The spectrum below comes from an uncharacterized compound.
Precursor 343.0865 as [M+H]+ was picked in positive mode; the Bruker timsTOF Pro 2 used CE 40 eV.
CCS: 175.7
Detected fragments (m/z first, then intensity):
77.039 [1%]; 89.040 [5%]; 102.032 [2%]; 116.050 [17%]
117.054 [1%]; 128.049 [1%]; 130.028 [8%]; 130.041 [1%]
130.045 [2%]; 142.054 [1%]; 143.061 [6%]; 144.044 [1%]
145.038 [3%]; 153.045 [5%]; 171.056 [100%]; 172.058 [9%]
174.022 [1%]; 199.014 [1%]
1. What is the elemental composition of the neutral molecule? C16H14N4O3S
2. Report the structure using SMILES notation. COC(=O)c1sc(NC(=O)c2ccnn2-c2ccccc2)nc1C
